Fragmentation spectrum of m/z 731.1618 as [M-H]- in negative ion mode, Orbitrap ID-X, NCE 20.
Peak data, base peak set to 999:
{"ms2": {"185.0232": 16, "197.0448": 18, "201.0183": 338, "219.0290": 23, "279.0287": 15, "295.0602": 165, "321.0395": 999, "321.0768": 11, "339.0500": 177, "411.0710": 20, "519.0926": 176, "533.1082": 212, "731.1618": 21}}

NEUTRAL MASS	732.1690
PRECURSOR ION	C37H31O16-
FRAGMENTS	533.1082 C28H21O11-; 519.0926 C27H19O11-; 339.0500 C18H11O7-; 321.0395 C18H9O6-; 295.0602 C17H11O5-; 201.0183 C11H5O4-
FORMULA	C37H32O16
RDBE	22
CLASS	2-arylbenzofuran flavonoids
GROUPS	carboxylic acid, ester, phenol, methoxy, benzene ring
SMILES	COC(=O)C(Cc1ccc(O)c(O)c1)OC(=O)C=Cc1ccc(O)c2c1C(C(=O)OC(Cc1ccc(O)c(O)c1)C(=O)O)C(c1ccc(O)c(O)c1)O2
NAME	9'-Methyl lithospermate B
